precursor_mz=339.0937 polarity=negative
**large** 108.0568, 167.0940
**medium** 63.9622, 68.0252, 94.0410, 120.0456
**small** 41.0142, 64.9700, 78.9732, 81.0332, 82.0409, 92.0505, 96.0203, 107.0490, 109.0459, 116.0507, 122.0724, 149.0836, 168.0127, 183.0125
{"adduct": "[M-H]-", "formula": "C14H17FN4O3S", "precursor_ion": "C14H16FN4O3S-", "fragments": "167.0940 C7H11N4O-; 108.0568 C5H6N3-; 63.9622 O2S-", "smiles": "O=S(=O)(Cc1ccccc1F)NCC1CCC(c2ncn[nH]2)O1", "instrument": "Orbitrap ID-X", "collision_energy": "NCE 60%"}
